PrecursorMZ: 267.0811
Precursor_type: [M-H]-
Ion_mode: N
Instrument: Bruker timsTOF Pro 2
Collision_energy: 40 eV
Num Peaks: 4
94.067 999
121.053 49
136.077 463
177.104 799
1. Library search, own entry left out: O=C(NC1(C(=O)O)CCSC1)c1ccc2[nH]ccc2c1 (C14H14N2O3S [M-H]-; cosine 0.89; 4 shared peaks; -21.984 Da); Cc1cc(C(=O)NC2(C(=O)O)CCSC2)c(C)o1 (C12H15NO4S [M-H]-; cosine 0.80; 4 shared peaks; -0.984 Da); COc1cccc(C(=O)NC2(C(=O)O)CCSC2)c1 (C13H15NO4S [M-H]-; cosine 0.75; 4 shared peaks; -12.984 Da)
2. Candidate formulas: C10H10F2N6O (-0.1 ppm), C12H16N2O3S (+0.8 ppm), C9H17FN2O4S (-3.5 ppm), C12H19ClF2S (+7.4 ppm); 30 CHNOPSFCl formulas within 10 ppm
3. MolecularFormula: C12H16N2O3S
4. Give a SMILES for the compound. Cc1ccc(C(=O)NC2(C(=O)O)CCSC2)n1C
